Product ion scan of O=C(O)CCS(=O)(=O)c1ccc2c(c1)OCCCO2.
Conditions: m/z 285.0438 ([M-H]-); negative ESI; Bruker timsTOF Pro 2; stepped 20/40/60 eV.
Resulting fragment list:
# strong (above 30% of base peak)
213.023
# medium (5-30%)
108.022 149.061
